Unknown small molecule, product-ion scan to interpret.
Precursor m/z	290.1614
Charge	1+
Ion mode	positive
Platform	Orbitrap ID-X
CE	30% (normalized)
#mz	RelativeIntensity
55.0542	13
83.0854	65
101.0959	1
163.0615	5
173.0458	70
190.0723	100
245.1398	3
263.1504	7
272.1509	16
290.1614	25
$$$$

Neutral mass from [M+H]+: 290.1614 - 1.0073 = 289.1541 Da.
Considering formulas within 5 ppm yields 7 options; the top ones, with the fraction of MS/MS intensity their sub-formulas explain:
C14H19N5O2 +0.9 ppm, 100%
C14H27NOS2 +2.5 ppm, 100%
C9H20ClN9 +3.8 ppm, 28%
Tie-break: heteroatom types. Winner C14H19N5O2 (+0.9 ppm, RDBE 8); runner-up C14H27NOS2 needs more element kinds.
Taking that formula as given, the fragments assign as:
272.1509 C14H18N5O+, loss of water (H2O)
190.0723 C8H8N5O+, loss of C6H12O
173.0458 C8H5N4O+, loss of C6H15NO
83.0854 C6H11+, loss of C8H9N5O2
55.0542 C4H7+, loss of C10H13N5O2
Substructure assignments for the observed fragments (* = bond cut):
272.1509 *C(C)(C)C(C)(C)NC(=O)c1ccc(-n2cncn2)nc1
190.0723 *NC(=O)c1ccc(-n2cncn2)nc1
173.0458 *C(=O)c1ccc(-n2cncn2)nc1
83.0854 *C(C)(C)C(*)(C)C
We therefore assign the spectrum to C(C)(C)(O)C(C)(C)NC(=O)c1ccc(-n2cncn2)nc1, a compound of formula C14H19N5O2.
